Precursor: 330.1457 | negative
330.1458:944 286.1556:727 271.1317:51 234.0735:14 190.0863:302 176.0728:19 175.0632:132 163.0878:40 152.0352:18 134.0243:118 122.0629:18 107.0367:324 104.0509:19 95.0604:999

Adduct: [M-H]-
Candidate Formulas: C17H21N3O4 (-0.7 ppm), C13H28F2NO2PS (-5.0 ppm), C9H22FN5O7 (+8.0 ppm), C10H21ClF3N7 (+9.3 ppm); 43 CHNOPSFCl formulas within 10 ppm
Formula: C17H21N3O4
Fragments: 286.1556 C16H20N3O2-; 190.0863 C11H12NO2-; 175.0632 C10H9NO2-; 134.0243 C7H4NO2-; 95.0604 C5H7N2-
Groups: carboxylic acid, amide, methoxy, benzene ring, pyrazole
Smiles: COc1cc(C(=O)O)ccc1NC(=O)CC(C)n1nc(C)cc1C
Instrument: Bruker timsTOF Pro 2
Collision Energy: stepped 20/40/60 eV
Ccs: 212.0
